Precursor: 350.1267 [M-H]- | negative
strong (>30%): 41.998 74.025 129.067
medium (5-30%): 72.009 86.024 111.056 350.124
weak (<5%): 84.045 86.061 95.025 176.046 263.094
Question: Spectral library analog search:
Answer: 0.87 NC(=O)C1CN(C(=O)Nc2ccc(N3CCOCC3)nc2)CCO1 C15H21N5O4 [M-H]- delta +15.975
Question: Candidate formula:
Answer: C17H22ClN3O3
Question: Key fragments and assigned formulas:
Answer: 263.094 C14H16ClN2O-; 129.067 C5H9N2O2-; 111.056 C5H7N2O-; 95.025 C4H3N2O-; 86.024 C3H4NO2-; 74.025 C2H4NO2-; 72.009 C2H2NO2-; 41.998 CNO-
Question: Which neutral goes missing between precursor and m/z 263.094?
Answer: C3H5NO2
Question: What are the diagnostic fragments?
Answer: 41.998 = cyanate
Question: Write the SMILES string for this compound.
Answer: NC(=O)C1CN(C(=O)NCC2(c3ccc(Cl)cc3)CCC2)CCO1
Question: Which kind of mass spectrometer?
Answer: Orbitrap ID-X, MSn scans merged into one pseudo-MS2
Question: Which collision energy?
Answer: stepped or merged NCE 15/20/40/60
